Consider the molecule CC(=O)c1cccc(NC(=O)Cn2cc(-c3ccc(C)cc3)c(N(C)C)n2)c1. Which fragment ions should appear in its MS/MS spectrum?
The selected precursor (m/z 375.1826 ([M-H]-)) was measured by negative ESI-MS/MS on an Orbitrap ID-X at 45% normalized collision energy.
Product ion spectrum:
41.0028 [3] "C2HO-"
41.9980 [7] "CNO-"
44.9977 [5]
92.0500 [5] "C6H6N-"
134.0604 [43] "C8H8NO-"
142.0654 [8] "C10H8N-"
154.0529 [10] "C10H6N2-"
155.0605 [3] "C10H7N2-"
160.0396 [100] "C9H6NO2-"
169.0763 [11] "C11H9N2-"
170.0841 [24] "C11H10N2-"
171.0918 [5] "C11H11N2-"
173.0709 [3]
185.0947 [5] "C11H11N3-"
200.1184 [38] "C12H14N3-"
214.1340 [6] "C13H16N3-"
225.0899 [3]
240.1133 [21] "C14H14N3O-"
375.1815 [20] "C22H23N4O2-"
